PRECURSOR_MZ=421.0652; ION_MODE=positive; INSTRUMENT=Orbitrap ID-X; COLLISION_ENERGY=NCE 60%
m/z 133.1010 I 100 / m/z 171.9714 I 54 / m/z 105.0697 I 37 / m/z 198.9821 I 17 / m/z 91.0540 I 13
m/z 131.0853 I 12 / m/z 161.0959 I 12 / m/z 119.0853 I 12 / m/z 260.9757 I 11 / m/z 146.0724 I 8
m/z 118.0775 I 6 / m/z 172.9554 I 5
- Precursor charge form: [M+H]+
- Neutral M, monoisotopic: 420.0578
- Assigned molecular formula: C19H18Cl2N4OS
- Translate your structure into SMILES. Cc1cc(C)c(C(=O)CSc2nnc(-c3ccc(Cl)cc3Cl)n2N)c(C)c1
